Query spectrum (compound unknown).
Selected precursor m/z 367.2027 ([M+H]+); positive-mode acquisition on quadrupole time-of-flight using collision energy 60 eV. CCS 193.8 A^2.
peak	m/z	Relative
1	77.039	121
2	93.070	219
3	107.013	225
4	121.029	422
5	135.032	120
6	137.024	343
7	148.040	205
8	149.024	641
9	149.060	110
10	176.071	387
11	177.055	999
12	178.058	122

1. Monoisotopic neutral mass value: 366.1943
2. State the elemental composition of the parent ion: C22H27N2O3+
3. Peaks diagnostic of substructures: 77.039 = phenyl
4. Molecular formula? C22H26N2O3
5. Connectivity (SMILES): O=C(c1ccc2c(c1)OCCCO2)N(CC1CCCCC1)c1ccccn1
6. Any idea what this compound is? N-(cyclohexylmethyl)-N-(pyridin-2-yl)-3,4-dihydro-2H-1,5-benzodioxepine-7-carboxamide
